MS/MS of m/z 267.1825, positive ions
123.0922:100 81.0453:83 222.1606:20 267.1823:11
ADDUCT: [M+H]+
CANDIDATE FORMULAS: C10H23FN4O3 (-0.7 ppm), C11H27N2O3P (-2.7 ppm), C13H22N4O2 (+3.6 ppm), C10H26N4O2S (-9.1 ppm); 7 CHNOPSFCl formulas within 10 ppm
FORMULA: C13H22N4O2
SMILES: CC1OCCN(Cc2ccn(C(C)C)n2)C1C(N)=O
INSTRUMENT: Bruker timsTOF Pro 2
COLLISION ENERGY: 20/40/60 eV combined
CCS: 161.3
